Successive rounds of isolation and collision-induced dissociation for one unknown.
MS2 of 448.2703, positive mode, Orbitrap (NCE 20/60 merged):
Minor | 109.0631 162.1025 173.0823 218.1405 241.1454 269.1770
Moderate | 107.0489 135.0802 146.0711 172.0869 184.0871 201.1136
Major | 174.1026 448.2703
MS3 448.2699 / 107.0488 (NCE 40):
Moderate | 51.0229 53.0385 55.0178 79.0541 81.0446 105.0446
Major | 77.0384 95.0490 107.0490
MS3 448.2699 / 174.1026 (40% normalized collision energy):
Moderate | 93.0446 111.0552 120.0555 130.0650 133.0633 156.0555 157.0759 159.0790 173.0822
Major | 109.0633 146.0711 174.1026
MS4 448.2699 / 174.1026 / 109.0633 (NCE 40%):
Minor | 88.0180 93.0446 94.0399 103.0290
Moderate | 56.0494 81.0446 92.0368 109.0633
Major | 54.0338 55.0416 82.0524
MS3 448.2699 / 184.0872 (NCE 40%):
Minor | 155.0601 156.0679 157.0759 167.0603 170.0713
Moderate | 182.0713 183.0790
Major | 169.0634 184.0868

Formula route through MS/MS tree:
C26H34N5O2+, minus C19H27N5O gives C7H7O+
C26H34N5O2+, minus C16H22N2O2 gives C10H12N3+
C26H34N5O2+, minus C15H24N2O2 gives C11H10N3+
1. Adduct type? [M+H]+
2. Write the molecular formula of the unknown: C26H33N5O2
3. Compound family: Benzenoids / Benzene and substituted derivatives
4. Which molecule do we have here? 1-[3'-(CYCLOPENTYLAMINO)-1'H-SPIRO[PIPERIDINE-4,2'-PYRIDO[2,3-B]PYRAZIN]-1-YL]-2-(4-ETHOXYPHENYL)ETHAN-1-ONE
5. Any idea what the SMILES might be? CCOc1ccc(CC(=O)N2CCC3(CC2)Nc2cccnc2N=C3NC2CCCC2)cc1
